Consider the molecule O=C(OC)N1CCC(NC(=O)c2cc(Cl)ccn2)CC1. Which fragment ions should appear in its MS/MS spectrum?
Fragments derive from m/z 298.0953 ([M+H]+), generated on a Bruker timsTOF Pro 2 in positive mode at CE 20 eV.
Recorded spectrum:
266.070 100 C12H13ClN3O2+
142.087 62 C7H12NO2+
222.080 38 C11H13ClN3+
84.081 20 C5H10N+
139.007 20 C6H4ClN2+
298.096 19 C13H17ClN3O3+
157.017 17 C6H6ClN2O+
128.072 7 C6H10NO2+
223.079 5
Ion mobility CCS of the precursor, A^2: 161.7
